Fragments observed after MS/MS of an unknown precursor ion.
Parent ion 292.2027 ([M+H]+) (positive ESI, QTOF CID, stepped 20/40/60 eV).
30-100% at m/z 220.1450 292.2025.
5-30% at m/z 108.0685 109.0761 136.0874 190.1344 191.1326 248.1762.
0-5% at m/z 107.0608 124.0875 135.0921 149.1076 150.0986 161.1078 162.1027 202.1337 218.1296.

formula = C16H25N3O2
name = 7-(2,6-dimethylpyrimidin-4-yl)-3-ethoxy-7-azaspiro[3.5]nonan-1-ol
smiles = CCOC1CC(O)C12CCN(c1cc(C)nc(C)n1)CC2
